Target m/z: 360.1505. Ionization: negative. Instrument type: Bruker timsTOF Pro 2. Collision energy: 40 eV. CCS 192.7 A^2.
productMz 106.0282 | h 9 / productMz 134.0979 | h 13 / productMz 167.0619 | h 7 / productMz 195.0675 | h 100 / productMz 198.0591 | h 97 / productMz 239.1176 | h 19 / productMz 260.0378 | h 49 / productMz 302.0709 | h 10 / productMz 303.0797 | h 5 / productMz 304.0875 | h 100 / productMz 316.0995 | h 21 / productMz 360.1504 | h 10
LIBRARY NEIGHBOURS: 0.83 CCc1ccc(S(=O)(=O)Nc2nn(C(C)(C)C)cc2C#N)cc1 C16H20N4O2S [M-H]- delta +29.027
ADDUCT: [M-H]-
FORMULA: C17H23N5O2S
SMILES: n1c(NS(=O)(=O)c2ccc(CN(C)C)cc2)c(C#N)cn1C(C)(C)C
